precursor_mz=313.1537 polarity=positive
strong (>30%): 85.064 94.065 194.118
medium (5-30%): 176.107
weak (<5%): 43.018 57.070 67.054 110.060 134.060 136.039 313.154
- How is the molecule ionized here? [M+H]+
- Candidate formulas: C13H21ClN6O (-0.4 ppm), C10H24N4O5S (-1.0 ppm), C18H20N2O3 (-3.1 ppm); 18 CHNOPSFCl formulas within 5 ppm
- Neutral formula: C18H20N2O3
- Give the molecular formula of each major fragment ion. 194.118 C11H16NO2+, 176.107 C11H14NO+, 94.065 C6H8N+, 85.064 C5H9O+, 67.054 C5H7+
- In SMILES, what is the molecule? O=C(Nc1ccccc1)Nc1ccccc1OCC1CCCO1
- Which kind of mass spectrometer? Orbitrap ID-X
- Collision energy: NCE 20
